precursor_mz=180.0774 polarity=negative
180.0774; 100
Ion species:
[M-H]-
What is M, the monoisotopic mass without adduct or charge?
181.0851
Candidate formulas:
C8H11N3O2 (-2.5 ppm)
Which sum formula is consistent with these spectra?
C8H11N3O2
Determine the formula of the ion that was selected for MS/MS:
C8H10N3O2-
Which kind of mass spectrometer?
Orbitrap ID-X
Energy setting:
merged NCE 20/30/60
